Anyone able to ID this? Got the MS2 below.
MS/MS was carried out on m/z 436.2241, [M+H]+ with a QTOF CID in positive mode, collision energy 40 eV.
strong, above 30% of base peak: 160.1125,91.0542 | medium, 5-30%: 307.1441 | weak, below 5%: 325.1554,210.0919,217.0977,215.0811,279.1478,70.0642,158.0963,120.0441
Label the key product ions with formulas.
325.1554 C19H21N2O3+; 307.1441 C19H19N2O2+; 217.0977 C12H13N2O2+; 215.0811 C12H11N2O2+; 160.1125 C11H14N+; 91.0542 C7H7+
Assignment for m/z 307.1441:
C19H19N2O2+
Structurally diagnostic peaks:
91.0542 = benzyl/tropylium
Proposed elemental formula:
C25H29N3O4
List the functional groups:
carboxylic acid; amide; tertiary amine; benzene ring; piperidine; pyrrolidine
Structure, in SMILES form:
O=C(Nc1cccc(C(=O)N2CCCCC2C(=O)O)c1)C1CCCN1Cc1ccccc1
